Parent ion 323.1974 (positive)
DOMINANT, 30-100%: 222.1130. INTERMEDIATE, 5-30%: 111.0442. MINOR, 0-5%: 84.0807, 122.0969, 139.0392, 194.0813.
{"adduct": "[M+H]+", "neutral_mass": "322.1893", "formula": "C17H26N2O4", "groups": "amide, methoxy, tertiary amine, piperidine", "smiles": "COc1coc(CN2CCCCC2C(=O)NC(C)(C)C)cc1=O", "instrument": "Bruker timsTOF Pro 2", "collision_energy": "40 eV", "ccs": "181.3"}
